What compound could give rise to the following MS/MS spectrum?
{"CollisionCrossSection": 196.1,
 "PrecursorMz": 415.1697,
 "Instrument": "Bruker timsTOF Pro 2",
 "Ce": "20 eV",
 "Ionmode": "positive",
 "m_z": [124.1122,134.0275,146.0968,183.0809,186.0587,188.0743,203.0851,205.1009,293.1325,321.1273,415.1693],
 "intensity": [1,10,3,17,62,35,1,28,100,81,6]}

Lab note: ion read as [M+H]+, so M = 415.1697 - 1.0073 = 414.1624 Da.
Mass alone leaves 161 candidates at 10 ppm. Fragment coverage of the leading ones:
C17H21F3N6O3 -0.7 ppm, 100%
C15H26N8O2S2 +1.0 ppm, 100%
C20H20F2N6O2 +2.0 ppm, 100%
C22H26N2O4S +2.6 ppm, 100%
Although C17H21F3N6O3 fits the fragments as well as C22H26N2O4S does, the formula is C22H26N2O4S (+2.6 ppm, RDBE 11).
Taking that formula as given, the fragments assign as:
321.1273 C16H21N2O3S+, loss of C6H6O
293.1325 C15H21N2O2S+, loss of C7H6O2
188.0743 C8H14NO2S+, loss of C14H13NO2
186.0587 C8H12NO2S+, loss of C14H15NO2
183.0809 C13H11O+, loss of C9H16N2O3S
134.0275 C4H8NO2S+, loss of C18H19NO2
Bond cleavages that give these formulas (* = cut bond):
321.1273 *C(C(=O)NC1CCN(S(=O)(=O)C2CC2)CC1)c1ccccc1
188.0743 *C1CCN(S(=O)(=O)C2CC2)CC1
186.0587 *C1CCN(S(=O)(=O)C2CC2)CC1
183.0809 *C(Oc1ccccc1)c1ccccc1
Structure: O=C(NC1CCN(S(=O)(=O)C2CC2)CC1)C(Oc1ccccc1)c1ccccc1 (C22H26N2O4S).
